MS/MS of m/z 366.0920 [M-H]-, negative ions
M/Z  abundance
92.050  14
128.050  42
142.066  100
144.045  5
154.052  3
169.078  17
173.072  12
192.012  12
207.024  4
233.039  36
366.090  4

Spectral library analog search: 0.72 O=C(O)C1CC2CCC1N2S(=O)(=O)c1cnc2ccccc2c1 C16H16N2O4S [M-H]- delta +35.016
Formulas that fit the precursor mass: C10H19FN7O3PS (+0.3 ppm), C19H17N3O3S (+0.6 ppm), C15H19ClN5O2P (+7.6 ppm), C9H20F3N5O3S2 (+9.0 ppm); 117 CHNOPSFCl formulas within 10 ppm
Molecular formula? C19H17N3O3S
What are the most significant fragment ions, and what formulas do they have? 233.039 C11H9N2O2S-, 192.012 C9H6NO2S-, 173.072 C10H9N2O-, 144.045 C9H6NO-, 142.066 C10H8N-, 92.050 C6H6N-
Proposed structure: O=C1C(NS(=O)(=O)c2cccc3cnccc23)CCN1c1ccccc1
Which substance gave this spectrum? N-(2-oxo-1-phenylpyrrolidin-3-yl)isoquinoline-5-sulfonamide
Instrument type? Bruker timsTOF Pro 2
Which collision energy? 40 eV
CCS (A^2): 183.9
